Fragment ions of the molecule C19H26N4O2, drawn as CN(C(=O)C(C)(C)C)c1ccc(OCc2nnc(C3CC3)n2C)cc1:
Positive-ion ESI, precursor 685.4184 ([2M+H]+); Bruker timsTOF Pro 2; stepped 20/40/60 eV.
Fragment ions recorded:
{"ions": [[343.2131, 100, "C19H27N4O2+"], [259.1549, 11, "C14H19N4O+"], [137.0951, 11], [136.0875, 14, "C7H10N3+"]]}
